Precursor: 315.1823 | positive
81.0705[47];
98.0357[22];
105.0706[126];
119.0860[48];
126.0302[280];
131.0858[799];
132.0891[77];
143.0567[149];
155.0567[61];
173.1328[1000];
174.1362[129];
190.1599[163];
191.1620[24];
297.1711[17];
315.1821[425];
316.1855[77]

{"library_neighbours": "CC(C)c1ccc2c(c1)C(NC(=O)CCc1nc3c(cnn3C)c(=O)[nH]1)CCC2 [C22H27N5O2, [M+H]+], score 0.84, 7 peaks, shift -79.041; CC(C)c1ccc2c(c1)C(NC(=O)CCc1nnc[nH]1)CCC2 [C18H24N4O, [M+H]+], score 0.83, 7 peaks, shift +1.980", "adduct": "[M+H]+", "formula": "C17H22N4O2", "fragments": "173.1328 C13H17+, 131.0858 C10H11+, 126.0302 C4H4N3O2+", "smiles": "CCC1C(c2ccc(C)cc2)CCN1C(=O)Cn1cn[nH]c1=O", "instrument": "Bruker timsTOF Pro 2", "collision_energy": "20 eV", "ccs": "179.4"}
